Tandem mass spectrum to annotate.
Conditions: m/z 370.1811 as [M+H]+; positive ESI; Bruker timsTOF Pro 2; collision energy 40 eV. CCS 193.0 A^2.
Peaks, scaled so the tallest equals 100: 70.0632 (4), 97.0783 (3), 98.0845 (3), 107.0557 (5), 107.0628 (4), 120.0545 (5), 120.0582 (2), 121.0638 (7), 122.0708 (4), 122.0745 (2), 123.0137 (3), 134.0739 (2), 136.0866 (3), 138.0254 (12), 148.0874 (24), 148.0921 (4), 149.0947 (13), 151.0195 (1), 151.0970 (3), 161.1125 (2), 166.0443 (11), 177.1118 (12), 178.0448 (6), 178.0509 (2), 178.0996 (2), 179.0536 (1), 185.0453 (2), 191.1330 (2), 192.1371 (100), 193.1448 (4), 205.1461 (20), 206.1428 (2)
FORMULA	C18H23N7S
SMILES	CN1CCN(c2ccc(NCc3nc(-c4cnn(C)c4)cs3)nc2)CC1
